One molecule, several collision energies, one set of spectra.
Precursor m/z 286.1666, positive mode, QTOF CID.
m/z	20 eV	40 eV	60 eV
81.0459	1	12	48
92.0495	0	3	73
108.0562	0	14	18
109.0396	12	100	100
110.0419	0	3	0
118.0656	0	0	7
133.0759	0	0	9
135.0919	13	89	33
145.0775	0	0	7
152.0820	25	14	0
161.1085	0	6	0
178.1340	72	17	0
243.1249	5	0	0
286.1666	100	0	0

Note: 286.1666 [C15H20N5O+] is the top peak at low CE, replaced by 109.0396 [C5H5N2O+] once the energy is high.
Adduct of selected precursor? [M+H]+. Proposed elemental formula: C15H19N5O. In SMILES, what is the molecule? Cc1ccnc(N2CCN(C(=O)c3c[nH]c(C)n3)CC2)c1.
